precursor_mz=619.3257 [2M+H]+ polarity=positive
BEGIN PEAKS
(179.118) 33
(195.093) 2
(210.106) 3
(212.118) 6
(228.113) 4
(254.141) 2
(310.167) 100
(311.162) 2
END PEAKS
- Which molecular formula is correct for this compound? C17H19N5O
- Which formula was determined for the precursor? C34H39N10O2+
- Which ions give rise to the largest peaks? 310.167 C17H20N5O+, 212.118 C13H14N3+, 179.118 C10H15N2O+
- Canonical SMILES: CCc1nnc(C23CCCC2CN(c2cnccc2C#N)C3)o1
- Instrument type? Bruker timsTOF Pro 2
- Collision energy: 60 eV
- CCS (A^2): 243.4
